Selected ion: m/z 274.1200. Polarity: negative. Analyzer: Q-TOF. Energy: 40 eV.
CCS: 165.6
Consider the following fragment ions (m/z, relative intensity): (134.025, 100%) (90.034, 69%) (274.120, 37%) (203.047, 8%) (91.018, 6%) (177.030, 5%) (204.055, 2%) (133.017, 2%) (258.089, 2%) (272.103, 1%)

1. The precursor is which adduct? [M-H]-
2. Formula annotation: C14H17N3O3
3. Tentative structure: CN1CCC(NC(=O)c2cccc3oc(=O)[nH]c23)CC1
